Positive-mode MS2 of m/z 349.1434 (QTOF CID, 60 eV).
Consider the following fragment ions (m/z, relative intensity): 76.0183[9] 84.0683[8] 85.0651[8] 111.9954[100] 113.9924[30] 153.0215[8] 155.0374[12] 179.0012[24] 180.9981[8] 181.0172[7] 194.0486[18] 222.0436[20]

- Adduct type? [M+H]+
- Neutral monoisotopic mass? 348.1353
- Which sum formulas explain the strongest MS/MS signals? 222.0436 C10H9ClN3O+, 194.0486 C9H9ClN3+, 179.0012 C8H4ClN2O+, 85.0651 C5H9O+, 84.0683 C4H8N2+
- Name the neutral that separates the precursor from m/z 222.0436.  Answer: C7H13NO
- What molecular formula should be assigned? C17H21ClN4O2
- What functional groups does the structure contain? tertiary amine; aniline nitrogen; pyridine; piperazine; pyrimidine; aryl chloride
- Connectivity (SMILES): O=c1cc(N2CCN(CC3CCCO3)CC2)nc2ccc(Cl)cn12
